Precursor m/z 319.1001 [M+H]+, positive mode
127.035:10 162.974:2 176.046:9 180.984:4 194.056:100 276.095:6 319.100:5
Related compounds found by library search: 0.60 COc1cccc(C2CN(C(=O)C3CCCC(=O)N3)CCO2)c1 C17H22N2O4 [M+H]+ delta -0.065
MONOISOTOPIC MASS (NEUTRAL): 318.0928
Formula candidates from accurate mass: C15H12F2N4O2 (0.0 ppm), C7H14ClF3N8O (-0.9 ppm), C20H15ClN2 (+1.4 ppm); 35 CHNOPSFCl formulas within 5 ppm
Assigned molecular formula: C15H12F2N4O2
Give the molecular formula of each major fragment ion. 176.046 C8H6N3O2+; 127.035 C7H5F2+
What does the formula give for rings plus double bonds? 11
Translate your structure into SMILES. COc1ccc2nc(C(=O)NCc3cc(F)ccc3F)cn2n1
Exam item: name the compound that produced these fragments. N-[(2,5-DIFLUOROPHENYL)METHYL]-6-METHOXYIMIDAZO[1,2-B]PYRIDAZINE-2-CARBOXAMIDE
Instrument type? Orbitrap ID-X
CE: NCE 30%
